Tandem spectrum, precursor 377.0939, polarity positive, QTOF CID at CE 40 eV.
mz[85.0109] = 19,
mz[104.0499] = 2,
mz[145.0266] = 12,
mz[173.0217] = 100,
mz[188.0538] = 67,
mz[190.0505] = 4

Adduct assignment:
[M+H]+
Candidate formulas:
C17H20F3O2PS (-2.0 ppm), C13H20N4O5S2 (-2.4 ppm), C19H15F3N2OS (+2.4 ppm), C12H20Cl2F2N4O3 (-3.8 ppm); 162 CHNOPSFCl formulas within 10 ppm
State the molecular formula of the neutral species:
C19H15F3N2OS
Can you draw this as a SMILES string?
O=C(NCCc1csc(-c2ccccc2)n1)c1ccccc1C(F)(F)F
